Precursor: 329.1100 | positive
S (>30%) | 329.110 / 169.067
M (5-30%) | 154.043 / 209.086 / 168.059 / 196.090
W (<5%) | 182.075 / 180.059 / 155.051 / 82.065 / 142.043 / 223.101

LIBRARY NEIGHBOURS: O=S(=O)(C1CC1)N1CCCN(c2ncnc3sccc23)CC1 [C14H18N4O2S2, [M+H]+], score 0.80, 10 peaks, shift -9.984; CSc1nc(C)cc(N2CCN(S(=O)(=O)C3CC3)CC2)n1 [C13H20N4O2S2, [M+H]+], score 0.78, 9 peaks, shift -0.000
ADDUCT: [M+H]+
CANDIDATE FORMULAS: C13H20N4O2S2 (-0.1 ppm), C12H19ClF6O (-0.4 ppm), C18H14F2N2O2 (+1.2 ppm), C13H12N8O3 (-1.6 ppm); 36 CHNOPSFCl formulas within 5 ppm
FORMULA: C13H20N4O2S2
SMILES: c1cnc(SC)nc1N1CCCN(S(=O)(=O)C2CC2)CC1
INSTRUMENT: Orbitrap ID-X
COLLISION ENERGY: NCE 20/60 merged
